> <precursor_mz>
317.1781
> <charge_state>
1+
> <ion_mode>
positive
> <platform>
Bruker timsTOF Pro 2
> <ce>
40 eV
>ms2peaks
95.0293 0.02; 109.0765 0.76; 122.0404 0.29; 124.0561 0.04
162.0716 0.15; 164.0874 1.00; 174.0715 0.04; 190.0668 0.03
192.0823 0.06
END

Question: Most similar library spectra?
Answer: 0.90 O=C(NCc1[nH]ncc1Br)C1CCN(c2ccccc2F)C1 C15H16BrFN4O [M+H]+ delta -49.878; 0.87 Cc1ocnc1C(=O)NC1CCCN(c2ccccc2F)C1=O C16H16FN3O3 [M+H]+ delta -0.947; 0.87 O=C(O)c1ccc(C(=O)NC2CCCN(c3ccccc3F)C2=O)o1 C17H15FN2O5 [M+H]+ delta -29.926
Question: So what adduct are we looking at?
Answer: [M+H]+
Question: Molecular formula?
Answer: C17H21FN4O
Question: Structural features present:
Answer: amide, aniline nitrogen, benzene ring, pyrrolidine, pyrazole, aryl fluoride
Question: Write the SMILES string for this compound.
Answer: CCc1cc(CNC(=O)C2CCN(c3ccccc3F)C2)[nH]n1
